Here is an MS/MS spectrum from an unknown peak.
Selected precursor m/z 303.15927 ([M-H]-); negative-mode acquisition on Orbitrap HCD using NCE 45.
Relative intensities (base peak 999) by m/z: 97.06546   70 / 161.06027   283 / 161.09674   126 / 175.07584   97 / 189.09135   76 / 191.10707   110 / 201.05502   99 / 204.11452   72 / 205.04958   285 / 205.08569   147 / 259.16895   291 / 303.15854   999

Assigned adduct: [M-H]-. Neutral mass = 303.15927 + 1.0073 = 304.1665 Da.
9 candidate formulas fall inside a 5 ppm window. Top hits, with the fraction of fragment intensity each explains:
C8H22F2N6O4 -1.7 ppm, 91%
C11H21FN6O3 +2.1 ppm, 60%
C18H24O4 -3.0 ppm, 100%
In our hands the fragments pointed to C18H24O4: -3.0 ppm, RDBE 7.
Explained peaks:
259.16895 C17H23O2-, loss of carbon dioxide (CO2)
205.08569 C12H13O3-, loss of C6H10O
205.04958 C11H9O4-, loss of C7H14
161.09674 C11H13O-, loss of C7H10O3
161.06027 C10H9O2-, loss of C8H14O2
The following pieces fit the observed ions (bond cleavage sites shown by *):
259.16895 *c1c(CC(*)CCC=CC)cc(O)c(CCCC)c1O
205.08569 *Cc1cc(O)c(CCCC)c(O)c1C(*)=O
161.06027 *c1cc(O)c(CCCC)c(O)c1*
Q: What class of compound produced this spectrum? Benzene and substituted derivatives / Benzoic acids and derivatives
The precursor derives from (R)-7-butyl-6,8-dihydroxy-3-[(3E)-pent-3-en-1-yl]-3,4-dihydroisochromen-1-one (C18H24O4), SMILES CC=CCCC1Cc2cc(O)c(CCCC)c(O)c2C(=O)O1.
The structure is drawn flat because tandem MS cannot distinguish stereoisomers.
